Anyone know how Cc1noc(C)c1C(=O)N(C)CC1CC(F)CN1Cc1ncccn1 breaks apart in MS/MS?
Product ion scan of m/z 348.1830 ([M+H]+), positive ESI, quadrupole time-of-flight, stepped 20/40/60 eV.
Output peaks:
faint [<5%]: 93.0448 [C5H5N2+] 101.0633 [C5H8FN+] 120.0553 [C6H6N3+] 160.0864 [C9H10N3+] 172.0860 [C10H10N3+]
moderate [5-30%]: 80.0497 [C5H6N+] 82.0290 [C4H4NO+] 94.0526 94.0652 [C6H8N+] 95.0604 [C5H7N2+] 107.0606 [C6H7N2+] 124.0395 [C6H6NO2+] 157.0767 [C7H10FN2O+] 328.1761 [C17H22N5O2+]
intense [>30%]: 174.1030 [C10H12N3+] 194.1087 [C10H13FN3+] 348.1833 [C17H23FN5O2+]
Collision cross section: 177.8
